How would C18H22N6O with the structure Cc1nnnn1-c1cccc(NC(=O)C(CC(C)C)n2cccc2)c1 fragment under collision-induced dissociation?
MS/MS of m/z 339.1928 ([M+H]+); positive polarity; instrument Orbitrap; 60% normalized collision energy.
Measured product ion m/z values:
major [above 30% of base peak]	80.0490 [C5H6N+]	94.0647 [C6H8N+]
moderate [5-30%]	68.0490 [C4H6N+]	146.0708	148.0865
minor [below 5%]	69.0695 [C5H9+]	174.0660	240.1131
